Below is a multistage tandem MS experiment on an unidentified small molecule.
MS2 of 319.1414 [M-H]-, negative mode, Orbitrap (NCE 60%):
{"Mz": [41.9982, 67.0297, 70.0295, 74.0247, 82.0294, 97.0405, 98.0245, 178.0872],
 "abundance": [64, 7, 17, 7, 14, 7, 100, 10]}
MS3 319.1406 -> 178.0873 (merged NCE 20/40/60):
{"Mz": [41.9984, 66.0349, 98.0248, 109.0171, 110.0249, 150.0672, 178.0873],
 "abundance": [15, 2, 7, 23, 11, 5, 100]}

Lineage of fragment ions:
C15H19N4O4- -(C5H7N3O2)-> C10H12NO2-
1. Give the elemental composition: C15H20N4O4
2. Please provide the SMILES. O=C(O)Cn1cc(NC(=O)C2CC(=O)N(C3CCCC3)C2)cn1
